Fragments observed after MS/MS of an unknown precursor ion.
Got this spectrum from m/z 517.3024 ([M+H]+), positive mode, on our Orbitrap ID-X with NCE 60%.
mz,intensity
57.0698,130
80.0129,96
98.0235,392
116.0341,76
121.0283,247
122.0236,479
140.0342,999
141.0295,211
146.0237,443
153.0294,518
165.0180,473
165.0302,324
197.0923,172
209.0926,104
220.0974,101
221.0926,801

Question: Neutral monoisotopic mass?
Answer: 516.2948
Question: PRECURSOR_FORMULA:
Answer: C27H41N4O6+
Question: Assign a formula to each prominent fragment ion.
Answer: 221.0926 C11H13N2O3+; 197.0923 C9H13N2O3+; 122.0236 C6H4NO2+; 121.0283 C7H5O2+; 98.0235 C4H4NO2+
Question: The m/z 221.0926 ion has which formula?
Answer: C11H13N2O3+
Question: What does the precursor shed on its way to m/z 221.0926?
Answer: C16H28N2O3
Question: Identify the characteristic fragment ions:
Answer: 57.0698 = butyl cation
Question: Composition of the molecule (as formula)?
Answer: C27H40N4O6
Question: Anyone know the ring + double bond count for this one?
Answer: 10
Question: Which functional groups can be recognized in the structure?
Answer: imide; urea
Question: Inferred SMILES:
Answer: CCCCN1C(=O)C(=CC=CC2C(=O)N(CCCC)C(=O)N(CCCC)C2=O)C(=O)N(CCCC)C1=O
Question: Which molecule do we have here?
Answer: DiBAC4(3)
